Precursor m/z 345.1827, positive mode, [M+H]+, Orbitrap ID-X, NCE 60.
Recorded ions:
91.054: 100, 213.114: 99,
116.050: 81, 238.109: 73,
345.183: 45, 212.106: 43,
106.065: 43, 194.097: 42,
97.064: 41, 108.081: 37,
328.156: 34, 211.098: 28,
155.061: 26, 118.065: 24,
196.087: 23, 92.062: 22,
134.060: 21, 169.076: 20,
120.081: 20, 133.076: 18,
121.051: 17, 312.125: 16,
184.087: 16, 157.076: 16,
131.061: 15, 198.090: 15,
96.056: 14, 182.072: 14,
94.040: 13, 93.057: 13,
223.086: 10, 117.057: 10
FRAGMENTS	328.156 C20H18N5+, 238.109 C13H12N5+, 108.081 C7H10N+, 106.065 C7H8N+, 91.054 C7H7+
NEUTRAL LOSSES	H3N (ammonia) to 328.156
FORMULA	C20H20N6
GROUPS	aniline nitrogen, benzene ring, pyrazole, pyrimidine
SMILES	c1cccc(Nc2nc(Nc3ccc(C)cc3)nc3c2cnn3C)c1C
